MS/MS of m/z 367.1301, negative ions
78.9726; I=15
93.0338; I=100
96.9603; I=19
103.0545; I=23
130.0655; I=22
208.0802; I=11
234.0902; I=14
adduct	[M+HCOO]-
formula	C19H18N2O3
groups	amide, alcohol, nitrile, benzene ring, pyrrolidine
smiles	N#CCC1(O)CCN(C(=O)c2ccccc2Oc2ccccc2)C1
instrument	Bruker timsTOF Pro 2
collision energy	60 eV
ccs	196.1
